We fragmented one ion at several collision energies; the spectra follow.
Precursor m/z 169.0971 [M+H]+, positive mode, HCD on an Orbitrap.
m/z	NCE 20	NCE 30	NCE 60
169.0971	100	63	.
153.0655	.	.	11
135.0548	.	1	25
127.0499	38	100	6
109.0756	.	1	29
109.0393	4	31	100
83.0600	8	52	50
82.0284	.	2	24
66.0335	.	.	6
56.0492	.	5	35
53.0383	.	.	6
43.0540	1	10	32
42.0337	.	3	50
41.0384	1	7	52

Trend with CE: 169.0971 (C8H13N2O2+) dominant early, 109.0393 (C5H5N2O+) dominant late.
1. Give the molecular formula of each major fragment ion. 153.0655 C7H9N2O2+; 135.0548 C7H7N2O+; 127.0499 C5H7N2O2+; 109.0756 C6H9N2+; 109.0393 C5H5N2O+; 83.0600 C4H7N2+; 43.0540 C3H7+; 41.0384 C3H5+
2. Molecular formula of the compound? C8H12N2O2
3. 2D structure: CC(C)c1nn(C)cc1C(=O)O
